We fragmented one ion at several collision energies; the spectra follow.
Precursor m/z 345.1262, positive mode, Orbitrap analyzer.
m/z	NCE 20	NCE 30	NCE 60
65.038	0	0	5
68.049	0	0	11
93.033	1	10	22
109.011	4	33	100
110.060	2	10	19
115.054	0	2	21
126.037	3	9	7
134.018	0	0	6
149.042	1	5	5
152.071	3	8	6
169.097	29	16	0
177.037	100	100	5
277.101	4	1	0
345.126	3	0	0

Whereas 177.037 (C10H9OS+) is the most intense fragment under gentle conditions, 109.011 (C6H5S+) prevails under harsh ones.
adduct: [M+H]+
formula: C18H20N2O3S
smiles: Cc1noc(C)c1CCC(=O)NCC(c1ccsc1)c1ccco1
